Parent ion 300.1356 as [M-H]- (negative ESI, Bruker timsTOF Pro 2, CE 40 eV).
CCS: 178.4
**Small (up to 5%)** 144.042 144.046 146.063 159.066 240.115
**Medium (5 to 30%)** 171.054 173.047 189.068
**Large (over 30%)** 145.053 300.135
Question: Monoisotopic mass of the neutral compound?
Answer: 301.1426
Question: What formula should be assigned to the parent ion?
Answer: C16H18N3O3-
Question: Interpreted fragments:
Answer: 240.115 C14H14N3O-; 189.068 C10H9N2O2-; 173.047 C10H7NO2-; 145.053 C9H7NO-; 144.046 C9H6NO-
Question: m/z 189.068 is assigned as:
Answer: C10H9N2O2-
Question: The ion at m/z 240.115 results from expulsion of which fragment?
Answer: C2H4O2
Question: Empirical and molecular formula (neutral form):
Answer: C16H19N3O3
Question: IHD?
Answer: 9
Question: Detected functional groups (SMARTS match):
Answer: amide; lactam; benzene ring; piperazine
Question: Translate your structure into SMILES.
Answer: CC1(C)C(=O)NCCN1C(=O)c1ccc2c(c1)CCC(=O)N2
